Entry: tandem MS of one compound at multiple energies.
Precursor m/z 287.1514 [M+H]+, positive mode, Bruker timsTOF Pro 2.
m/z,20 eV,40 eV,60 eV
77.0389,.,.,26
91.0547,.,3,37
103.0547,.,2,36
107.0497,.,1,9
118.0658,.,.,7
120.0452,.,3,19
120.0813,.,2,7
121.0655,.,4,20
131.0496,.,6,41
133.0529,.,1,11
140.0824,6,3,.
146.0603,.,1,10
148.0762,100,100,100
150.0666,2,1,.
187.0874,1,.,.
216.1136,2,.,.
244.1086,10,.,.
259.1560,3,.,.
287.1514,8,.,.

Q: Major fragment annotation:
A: 148.0762 C9H10NO+, 146.0603 C9H8NO+, 133.0529 C6H5N4+, 131.0496 C9H7O+, 121.0655 C8H9O+, 120.0452 C7H6NO+, 103.0547 C8H7+, 91.0547 C7H7+
Q: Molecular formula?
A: C15H18N4O2
Q: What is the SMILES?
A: CN(C(=O)C1NCCOc2ccccc21)c1cnn(C)c1
